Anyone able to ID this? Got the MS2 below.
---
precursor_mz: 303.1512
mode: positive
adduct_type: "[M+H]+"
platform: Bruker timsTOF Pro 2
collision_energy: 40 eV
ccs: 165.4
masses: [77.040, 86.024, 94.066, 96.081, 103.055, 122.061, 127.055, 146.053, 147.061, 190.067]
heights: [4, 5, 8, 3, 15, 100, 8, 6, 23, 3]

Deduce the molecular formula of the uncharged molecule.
C17H19FN2O2
Deduced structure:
Cc1ccn(C)c1C(=O)N1CC(O)CC1c1cccc(F)c1
Title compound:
1-(1,3-dimethyl-1H-pyrrole-2-carbonyl)-5-(3-fluorophenyl)pyrrolidin-3-ol
